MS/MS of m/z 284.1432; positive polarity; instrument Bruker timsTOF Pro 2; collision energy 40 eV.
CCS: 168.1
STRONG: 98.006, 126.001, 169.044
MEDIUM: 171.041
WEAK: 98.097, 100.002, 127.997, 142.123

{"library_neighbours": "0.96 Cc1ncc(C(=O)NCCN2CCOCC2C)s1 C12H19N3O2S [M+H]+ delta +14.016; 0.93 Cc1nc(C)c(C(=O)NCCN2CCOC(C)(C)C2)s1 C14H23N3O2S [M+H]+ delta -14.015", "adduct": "[M+H]+", "candidate_formulas": "C13H21N3O2S (+1.7 ppm), C8H16F3N7O (-3.2 ppm), C11H23FNO4P (+3.7 ppm), C18H18FNO (-4.7 ppm), C8H22ClN7S (+4.7 ppm); 19 CHNOPSFCl formulas within 10 ppm", "formula": "C13H21N3O2S", "precursor_ion": "C13H22N3O2S+", "fragments": "169.044 C7H9N2OS+, 126.001 C5H4NOS+, 98.006 C4H4NS+", "rdbe": "5", "groups": "amide, tertiary amine, morpholine, thiazole", "smiles": "Cc1ncc(C(=O)NCCN2CC(C)OC(C)C2)s1", "name": "N-[2-(2,6-dimethylmorpholin-4-yl)ethyl]-2-methyl-1,3-thiazole-5-carboxamide"}
